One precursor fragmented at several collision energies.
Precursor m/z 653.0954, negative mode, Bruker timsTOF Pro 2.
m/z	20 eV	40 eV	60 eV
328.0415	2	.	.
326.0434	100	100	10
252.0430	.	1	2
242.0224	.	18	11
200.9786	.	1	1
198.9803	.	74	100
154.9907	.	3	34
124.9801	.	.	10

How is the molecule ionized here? [2M-H]-. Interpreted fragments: 326.0434 C14H13ClNO6-; 242.0224 C10H9ClNO4-; 154.9907 C7H4ClO2-. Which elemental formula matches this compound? C14H14ClNO6. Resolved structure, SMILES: O=C(O)CC1CN(C(=O)c2cc(Cl)c3c(c2)OCO3)CCO1.
